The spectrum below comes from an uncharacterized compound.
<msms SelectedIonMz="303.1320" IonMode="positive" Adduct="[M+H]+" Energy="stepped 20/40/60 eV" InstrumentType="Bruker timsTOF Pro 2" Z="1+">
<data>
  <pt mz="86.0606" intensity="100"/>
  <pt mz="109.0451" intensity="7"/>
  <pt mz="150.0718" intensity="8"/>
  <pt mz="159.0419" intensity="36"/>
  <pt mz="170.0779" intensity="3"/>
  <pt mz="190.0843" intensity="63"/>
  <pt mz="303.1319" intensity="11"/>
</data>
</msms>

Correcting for [M+H]+, the parent compound comes out at 303.1320 - 1.0073 = 302.1247 Da.
For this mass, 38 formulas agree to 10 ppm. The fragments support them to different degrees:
C9H23FN4O2S2 +0.3 ppm, 93%
C14H17F3N2O2 +1.7 ppm, 100%
C12H14N8O2 +2.5 ppm, 97%
C10H24FN2O3PS +5.9 ppm, 93%
C12H14N8O2 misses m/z 109.0451; C14H17F3N2O2 gets it as C7H6F+.
The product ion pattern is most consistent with C14H17F3N2O2 (mass error +1.7 ppm, RDBE 6).
Working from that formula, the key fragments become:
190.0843 C9H11F3N+, loss of C5H7NO2
170.0779 C9H10F2N+, loss of C5H8FNO2
159.0419 C8H6F3+, loss of C6H12N2O2
150.0718 C9H9FN+, loss of C5H9F2NO2
109.0451 C7H6F+, loss of C7H12F2N2O2
86.0606 C4H8NO+, loss of C10H10F3NO
Parts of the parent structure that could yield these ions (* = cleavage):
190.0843 *N(C)Cc1ccccc1C(F)(F)F
159.0419 *Cc1ccccc1C(F)(F)F
86.0606 *C1COCCN1
Identified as C(F)(F)(F)c1ccccc1CN(C)C(=O)C1COCCN1 (molecular formula C14H17F3N2O2).
